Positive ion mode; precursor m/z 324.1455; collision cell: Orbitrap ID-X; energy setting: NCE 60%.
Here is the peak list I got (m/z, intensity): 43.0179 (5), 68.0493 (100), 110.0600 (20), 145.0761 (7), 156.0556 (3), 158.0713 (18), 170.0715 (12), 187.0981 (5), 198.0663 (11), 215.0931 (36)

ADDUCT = [M+H]+
NEUTRAL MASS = 323.1382
PRECURSOR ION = C17H18N5O2+
FRAGMENTS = 215.0931 C11H11N4O+, 198.0663 C11H8N3O+, 170.0715 C10H8N3+, 158.0713 C9H8N3+, 145.0761 C9H9N2+, 110.0600 C6H8NO+, 68.0493 C4H6N+, 43.0179 C2H3O+
FORMULA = C17H17N5O2
RDBE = 12
SMILES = C1(O)=C(c2nc3ccccc3[nH]2)C(=N)N(Cc2c(C)noc2C)C1
